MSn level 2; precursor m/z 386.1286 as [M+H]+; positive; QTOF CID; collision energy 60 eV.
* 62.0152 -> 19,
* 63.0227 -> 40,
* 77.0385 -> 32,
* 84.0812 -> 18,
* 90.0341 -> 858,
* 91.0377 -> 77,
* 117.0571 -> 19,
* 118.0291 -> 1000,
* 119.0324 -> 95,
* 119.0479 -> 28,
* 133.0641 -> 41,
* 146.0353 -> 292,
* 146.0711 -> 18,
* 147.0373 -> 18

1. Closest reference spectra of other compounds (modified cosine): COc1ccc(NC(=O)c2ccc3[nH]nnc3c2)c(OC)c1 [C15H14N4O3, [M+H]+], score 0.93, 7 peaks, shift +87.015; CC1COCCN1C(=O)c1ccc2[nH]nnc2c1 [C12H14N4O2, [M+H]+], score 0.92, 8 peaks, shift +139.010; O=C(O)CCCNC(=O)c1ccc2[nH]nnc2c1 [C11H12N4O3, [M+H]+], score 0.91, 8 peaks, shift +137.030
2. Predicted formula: C18H19N5O3S
3. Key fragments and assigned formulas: 146.0353 C7H4N3O+; 90.0341 C6H4N+; 77.0385 C6H5+; 63.0227 C5H3+
4. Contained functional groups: amide; sulfonamide; benzene ring; piperidine
5. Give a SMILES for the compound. O=C(c1ccc2[nH]nnc2c1)N1CCC(NS(=O)(=O)c2ccccc2)CC1
